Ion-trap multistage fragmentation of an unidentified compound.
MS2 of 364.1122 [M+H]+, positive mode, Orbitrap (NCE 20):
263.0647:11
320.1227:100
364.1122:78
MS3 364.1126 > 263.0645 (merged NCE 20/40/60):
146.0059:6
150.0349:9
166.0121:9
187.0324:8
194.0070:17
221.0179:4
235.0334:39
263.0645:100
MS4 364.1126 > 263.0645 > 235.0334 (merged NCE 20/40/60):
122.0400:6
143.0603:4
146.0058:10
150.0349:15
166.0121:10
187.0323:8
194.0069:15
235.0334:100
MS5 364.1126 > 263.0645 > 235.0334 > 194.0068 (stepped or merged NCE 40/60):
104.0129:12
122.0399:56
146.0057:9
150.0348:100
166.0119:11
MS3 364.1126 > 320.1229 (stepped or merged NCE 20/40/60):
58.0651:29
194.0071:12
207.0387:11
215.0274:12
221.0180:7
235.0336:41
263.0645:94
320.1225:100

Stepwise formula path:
C17H19FN3O3S+ -(C4H7NO2)-> C13H12FN2OS+ -(C2H4)-> C11H8FN2OS+ -(C2H3N)-> C9H5FNOS+
C17H19FN3O3S+ -(CO2)-> C16H19FN3OS+
Formula: C17H18FN3O3S
Smiles: N1(C)CCN(c2c(F)cc3c(=O)c(C(=O)O)cn4c3c2SCC4)CC1
Name: Rufloxacin
